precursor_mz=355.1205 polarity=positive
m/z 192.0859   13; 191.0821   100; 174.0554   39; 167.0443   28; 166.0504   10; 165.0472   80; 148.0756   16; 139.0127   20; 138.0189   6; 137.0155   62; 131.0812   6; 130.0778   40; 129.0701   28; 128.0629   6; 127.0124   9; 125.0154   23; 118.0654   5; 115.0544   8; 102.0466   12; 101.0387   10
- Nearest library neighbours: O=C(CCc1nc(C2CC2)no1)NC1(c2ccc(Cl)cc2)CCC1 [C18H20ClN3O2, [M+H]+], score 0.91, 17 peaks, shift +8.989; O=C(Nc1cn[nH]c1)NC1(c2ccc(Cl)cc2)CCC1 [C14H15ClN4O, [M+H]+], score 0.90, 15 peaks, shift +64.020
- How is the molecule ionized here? [M+H]+
- Formula: C20H19ClN2O2
- How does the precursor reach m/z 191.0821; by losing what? C10H9Cl
- Notes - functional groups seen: amide, lactam, benzene ring, aryl chloride
- Proposed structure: O=C1CCc2cc(C(=O)NC3(c4ccc(Cl)cc4)CCC3)ccc2N1
- Which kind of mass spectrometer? Bruker timsTOF Pro 2
- Which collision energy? stepped 20/40/60 eV
- CCS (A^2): 190.5
